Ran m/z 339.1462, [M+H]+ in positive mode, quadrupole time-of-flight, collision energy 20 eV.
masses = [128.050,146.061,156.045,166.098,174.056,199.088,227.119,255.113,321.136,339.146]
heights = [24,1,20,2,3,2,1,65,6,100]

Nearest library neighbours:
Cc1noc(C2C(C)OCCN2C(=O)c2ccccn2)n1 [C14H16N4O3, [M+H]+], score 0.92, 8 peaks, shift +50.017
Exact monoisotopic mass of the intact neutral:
338.1379
Which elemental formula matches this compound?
C18H18N4O3
Which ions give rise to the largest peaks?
255.113 C15H15N2O2+, 156.045 C10H6NO+, 128.050 C9H6N+
Assigned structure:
c12ccccc1nc(C(=O)N1CCOC(C)C1c1nc(C)no1)cc2
Compound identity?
2-[(2R,3S)-2-methyl-3-(3-methyl-1,2,4-oxadiazol-5-yl)morpholine-4-carbonyl]quinoline
